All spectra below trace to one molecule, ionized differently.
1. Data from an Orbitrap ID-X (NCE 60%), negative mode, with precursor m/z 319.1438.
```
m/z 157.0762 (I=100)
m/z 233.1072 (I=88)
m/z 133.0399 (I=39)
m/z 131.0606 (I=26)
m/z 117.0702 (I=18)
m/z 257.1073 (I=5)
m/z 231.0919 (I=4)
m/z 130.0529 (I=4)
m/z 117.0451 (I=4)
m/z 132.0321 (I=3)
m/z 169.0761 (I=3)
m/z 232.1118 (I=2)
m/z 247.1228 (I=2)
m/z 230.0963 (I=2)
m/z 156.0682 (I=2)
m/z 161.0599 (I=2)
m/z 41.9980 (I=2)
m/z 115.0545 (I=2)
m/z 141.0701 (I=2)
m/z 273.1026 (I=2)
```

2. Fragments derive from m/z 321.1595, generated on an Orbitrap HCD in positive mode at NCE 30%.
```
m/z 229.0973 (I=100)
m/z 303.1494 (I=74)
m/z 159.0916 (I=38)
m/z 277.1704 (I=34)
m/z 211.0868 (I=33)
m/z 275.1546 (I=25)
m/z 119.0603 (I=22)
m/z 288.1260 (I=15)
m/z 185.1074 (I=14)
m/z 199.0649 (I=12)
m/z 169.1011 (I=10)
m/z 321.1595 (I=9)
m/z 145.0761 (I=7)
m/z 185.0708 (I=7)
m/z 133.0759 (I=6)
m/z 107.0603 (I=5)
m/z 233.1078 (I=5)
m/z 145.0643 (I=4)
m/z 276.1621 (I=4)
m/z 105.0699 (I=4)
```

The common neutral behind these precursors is 320.1511 from 319.1438 as [M-H]-, 320.1522 from 321.1595 as [M+H]+.
1. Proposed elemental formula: C20H20N2O2
2. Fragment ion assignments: from the [M+H]+ precursor, 303.1494 C20H19N2O+, 277.1704 C19H21N2+, 229.0973 C13H13N2O2+, 211.0868 C13H11N2O+, 159.0916 C10H11N2+
3. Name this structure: 3-methyl-11-(4-methylphenyl)-4,5,10,11-tetrahydropyrano[4,3-b][1,5]benzodiazepin-1(3H)-one
4. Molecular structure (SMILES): Cc1ccc(C2Nc3ccccc3NC3=C2C(=O)OC(C)C3)cc1
